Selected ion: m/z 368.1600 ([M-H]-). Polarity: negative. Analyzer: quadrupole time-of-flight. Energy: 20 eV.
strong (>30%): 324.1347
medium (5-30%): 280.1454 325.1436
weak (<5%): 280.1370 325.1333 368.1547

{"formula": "C18H22F3N3O2", "name": "4-hydroxy-N-[2-(4-methyl-1H-indol-3-yl)ethyl]-4-(trifluoromethyl)piperidine-1-carboxamide", "smiles": "Cc1cccc2[nH]cc(CCNC(=O)N3CCC(O)(C(F)(F)F)CC3)c12"}
